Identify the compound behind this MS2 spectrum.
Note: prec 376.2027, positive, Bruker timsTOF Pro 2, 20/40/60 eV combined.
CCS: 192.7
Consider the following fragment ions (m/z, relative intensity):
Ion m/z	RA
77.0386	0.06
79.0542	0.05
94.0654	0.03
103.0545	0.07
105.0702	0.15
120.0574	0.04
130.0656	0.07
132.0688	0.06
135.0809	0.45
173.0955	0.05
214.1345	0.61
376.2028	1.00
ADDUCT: [M+H]+
NEUTRAL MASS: 375.1947
PRECURSOR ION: C23H26N3O2+
FRAGMENTS: 214.1345 C13H16N3+, 135.0809 C9H11O+, 105.0702 C8H9+
DIAGNOSTIC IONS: 77.0386 = phenyl
FORMULA: C23H25N3O2
RDBE: 13
GROUPS: amide; methoxy; benzene ring; pyrazole
SMILES: COc1ccc(C(C)C(=O)Nc2c(C)c(C3CC3)nn2-c2ccccc2)cc1
